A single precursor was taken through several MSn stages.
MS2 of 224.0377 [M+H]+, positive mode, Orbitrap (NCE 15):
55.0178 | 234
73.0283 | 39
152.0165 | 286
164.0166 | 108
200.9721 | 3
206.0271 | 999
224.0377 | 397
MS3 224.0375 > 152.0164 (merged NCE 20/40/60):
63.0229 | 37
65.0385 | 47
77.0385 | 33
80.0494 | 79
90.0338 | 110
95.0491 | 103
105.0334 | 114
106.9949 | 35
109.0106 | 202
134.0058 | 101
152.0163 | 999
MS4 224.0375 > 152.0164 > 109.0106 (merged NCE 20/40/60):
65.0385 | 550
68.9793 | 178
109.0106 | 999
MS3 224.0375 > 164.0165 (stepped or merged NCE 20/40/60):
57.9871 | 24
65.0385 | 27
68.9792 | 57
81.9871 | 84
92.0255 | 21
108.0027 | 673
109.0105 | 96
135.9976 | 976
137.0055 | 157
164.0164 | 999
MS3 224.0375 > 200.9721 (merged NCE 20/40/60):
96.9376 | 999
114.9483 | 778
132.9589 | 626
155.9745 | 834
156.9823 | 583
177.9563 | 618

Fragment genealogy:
C10H10NO3S+ -(C3H4O2)-> C7H6NOS+ -(CHNO)-> C6H5S+
C10H10NO3S+ -(C2H4O2)-> C8H6NOS+
Q: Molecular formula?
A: C10H9NO3S
Q: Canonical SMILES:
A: O=C(O)CCn1sc2ccccc2c1=O
